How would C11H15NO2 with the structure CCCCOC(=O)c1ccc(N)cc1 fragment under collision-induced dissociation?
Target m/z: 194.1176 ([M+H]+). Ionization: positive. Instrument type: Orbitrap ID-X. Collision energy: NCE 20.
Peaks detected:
57.070, 6 = C4H9+
94.065, 17 = C6H8N+
120.044, 14 = C7H6NO+
138.055, 100 = C7H8NO2+
194.117, 24 = C11H16NO2+
